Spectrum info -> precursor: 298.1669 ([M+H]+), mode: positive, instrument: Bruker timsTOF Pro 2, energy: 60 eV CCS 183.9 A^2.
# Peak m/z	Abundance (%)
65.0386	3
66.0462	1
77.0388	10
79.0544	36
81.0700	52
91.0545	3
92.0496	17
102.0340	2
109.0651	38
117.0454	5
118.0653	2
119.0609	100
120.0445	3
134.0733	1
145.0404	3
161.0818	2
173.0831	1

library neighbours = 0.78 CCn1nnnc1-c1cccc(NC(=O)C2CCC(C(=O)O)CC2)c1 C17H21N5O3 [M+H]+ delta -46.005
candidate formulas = C13H28FNOS2 (0.0 ppm), C8H21ClFN9 (+1.3 ppm), C16H19N5O (+2.2 ppm), C8H23N7O3S (+4.4 ppm), C11H19F4N5 (+6.6 ppm); 19 CHNOPSFCl formulas within 10 ppm
formula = C16H19N5O
fragments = 109.0651 C7H9O+; 92.0496 C6H6N+; 81.0700 C6H9+; 79.0544 C6H7+; 77.0388 C6H5+
smiles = NCc1nc(-c2ccc(NC(=O)C3C4CCCC43)cc2)n[nH]1
